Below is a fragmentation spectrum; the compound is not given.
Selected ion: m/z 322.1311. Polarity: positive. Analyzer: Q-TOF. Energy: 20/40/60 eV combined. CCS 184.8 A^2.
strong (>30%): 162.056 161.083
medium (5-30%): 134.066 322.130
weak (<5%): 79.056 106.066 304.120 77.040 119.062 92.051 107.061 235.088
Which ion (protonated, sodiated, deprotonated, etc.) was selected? [M+H]+
Neutral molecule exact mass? 321.1226
What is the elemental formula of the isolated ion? C17H16N5O2+
Fingerprint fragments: 77.040 = phenyl
Which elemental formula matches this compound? C17H15N5O2
Unsaturation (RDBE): 13
Structure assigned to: 2-oxo-N-[4-(4H-1,2,4-triazol-3-yl)phenyl]-1H,2H,5H,6H,7H-cyclopenta[b]pyridine-3-carboxamide
In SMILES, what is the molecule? O=C(Nc1ccc(-c2nnc[nH]2)cc1)c1cc2c([nH]c1=O)CCC2
